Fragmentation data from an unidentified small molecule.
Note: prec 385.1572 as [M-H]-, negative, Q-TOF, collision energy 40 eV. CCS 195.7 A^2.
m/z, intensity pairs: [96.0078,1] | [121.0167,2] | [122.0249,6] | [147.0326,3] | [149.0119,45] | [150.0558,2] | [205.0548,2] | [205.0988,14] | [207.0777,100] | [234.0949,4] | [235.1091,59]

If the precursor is [M-H]-, then M = 385.1572 + 1.0073 = 386.1645 Da.
Of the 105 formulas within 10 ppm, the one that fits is C21H23FN2O4 (+0.8 ppm, RDBE 11).
Fragment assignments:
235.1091 C12H15N2O3-, loss of C9H7FO
207.0777 C10H11N2O3-, loss of C11H11FO
205.0988 C11H13N2O2-, loss of C10H9FO2
149.0119 C7H3NO3-, loss of C14H19FNO
122.0249 C6H4NO2-, loss of C15H18FNO2
Substructure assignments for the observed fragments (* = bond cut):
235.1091 *N(CC)CC(=O)Nc1ccc2c(c1)OCCO2
207.0777 *N(*)CC(=O)Nc1ccc2c(c1)OCCO2
Identified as N-{[(2,3-dihydro-1,4-benzodioxin-6-yl)carbamoyl]methyl}-N-ethyl-3-(4-fluorophenyl)propanamide (C21H23FN2O4); SMILES: c1cc(F)ccc1CCC(=O)N(CC)CC(=O)Nc1ccc2c(c1)OCCO2
